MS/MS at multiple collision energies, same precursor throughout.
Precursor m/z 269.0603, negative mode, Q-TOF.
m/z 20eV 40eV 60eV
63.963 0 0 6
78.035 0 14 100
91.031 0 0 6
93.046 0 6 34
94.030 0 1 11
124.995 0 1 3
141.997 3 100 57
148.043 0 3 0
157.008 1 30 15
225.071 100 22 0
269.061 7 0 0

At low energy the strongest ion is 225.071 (C10H13N2O2S-), but at high energy 78.035 (C5H4N-) outgrows it.
ADDUCT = [M-H]-
FORMULA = C11H14N2O4S
NAME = 1-(pyridine-3-sulfonyl)piperidine-3-carboxylic acid
SMILES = c1ccc(S(=O)(=O)N2CCCC(C(=O)O)C2)cn1
